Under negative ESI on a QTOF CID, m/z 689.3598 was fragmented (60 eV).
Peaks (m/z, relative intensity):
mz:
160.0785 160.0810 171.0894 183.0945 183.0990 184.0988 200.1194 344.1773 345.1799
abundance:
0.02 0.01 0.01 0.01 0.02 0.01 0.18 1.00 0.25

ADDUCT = [2M-H]-
NEUTRAL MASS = 345.1841
FORMULA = C22H23N3O
RDBE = 13
SMILES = O=C(C1CC1c1ccccc1)N1CCC(c2nc3ccccc3[nH]2)CC1
